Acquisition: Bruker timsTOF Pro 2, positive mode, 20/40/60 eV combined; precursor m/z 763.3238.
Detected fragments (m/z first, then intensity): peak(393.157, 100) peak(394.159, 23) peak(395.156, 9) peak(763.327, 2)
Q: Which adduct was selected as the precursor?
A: [2M+Na]+
Q: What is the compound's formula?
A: C16H26N4O4S
